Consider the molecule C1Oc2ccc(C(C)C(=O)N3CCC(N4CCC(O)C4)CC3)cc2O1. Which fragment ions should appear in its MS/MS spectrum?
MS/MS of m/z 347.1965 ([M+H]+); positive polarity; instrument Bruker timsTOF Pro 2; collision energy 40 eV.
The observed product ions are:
**Big peaks [>30%]** 149.060 [C9H9O2+]
**Mid-size peaks [5-30%]** 84.081 [C5H10N+]; 88.075 [C4H10NO+]; 91.054 [C7H7+]; 119.050 [C8H7O+]; 171.149 [C9H19N2O+]; 190.087 [C11H12NO2+]
**Small peaks [<5%]** 100.076 [C5H10NO+]; 347.198 [C19H27N2O4+]
